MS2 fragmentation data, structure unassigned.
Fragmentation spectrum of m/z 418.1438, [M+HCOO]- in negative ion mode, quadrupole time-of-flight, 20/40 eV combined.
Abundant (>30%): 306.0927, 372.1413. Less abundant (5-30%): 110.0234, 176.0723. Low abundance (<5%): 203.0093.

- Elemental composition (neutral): C19H23N3O3S
- What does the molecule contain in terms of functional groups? amide; imide; thiazole
- SMILES: Cc1nc(C(C)(C)NC(=O)CN2C(=O)C3C4C=CC(C4)C3C2=O)sc1C
